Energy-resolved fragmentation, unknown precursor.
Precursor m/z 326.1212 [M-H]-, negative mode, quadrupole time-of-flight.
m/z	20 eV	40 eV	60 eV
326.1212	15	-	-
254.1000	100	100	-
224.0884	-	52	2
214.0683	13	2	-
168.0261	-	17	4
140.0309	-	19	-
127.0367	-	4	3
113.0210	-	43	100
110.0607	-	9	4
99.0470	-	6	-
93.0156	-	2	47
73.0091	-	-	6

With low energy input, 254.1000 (C13H14F2NO2-) is the prominent product ion; with high energy input, 113.0210 (C6H3F2-) is.
- Which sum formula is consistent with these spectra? C16H19F2NO4
- Can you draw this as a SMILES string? C(CC(=O)O)N(Cc1ccc(F)c(F)c1)C(=O)C1CCCOC1
- State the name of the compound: 3-{N-[(3,4-difluorophenyl)methyl]-1-(oxan-3-yl)formamido}propanoic acid
